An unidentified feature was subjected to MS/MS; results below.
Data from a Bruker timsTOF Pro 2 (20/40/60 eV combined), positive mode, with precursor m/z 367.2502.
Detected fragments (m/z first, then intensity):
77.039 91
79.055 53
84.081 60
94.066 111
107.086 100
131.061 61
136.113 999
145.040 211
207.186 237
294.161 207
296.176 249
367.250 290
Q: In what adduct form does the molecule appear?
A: [M+H]+
Q: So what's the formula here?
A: C22H30N4O
Q: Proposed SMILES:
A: CN(CC1CC12CCN(CCc1nc(-c3ccccc3)no1)CC2)C1CC1
